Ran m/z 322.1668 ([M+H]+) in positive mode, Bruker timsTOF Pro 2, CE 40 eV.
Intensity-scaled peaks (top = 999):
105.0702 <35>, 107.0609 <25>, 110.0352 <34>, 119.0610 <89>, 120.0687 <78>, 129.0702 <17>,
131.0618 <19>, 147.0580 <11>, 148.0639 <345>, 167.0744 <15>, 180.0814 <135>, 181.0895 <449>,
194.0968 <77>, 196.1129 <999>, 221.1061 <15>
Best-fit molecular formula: C18H19N5O. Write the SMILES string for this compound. Cc1ccc(CC(NC(=O)Cn2cncn2)c2ccccn2)cc1.
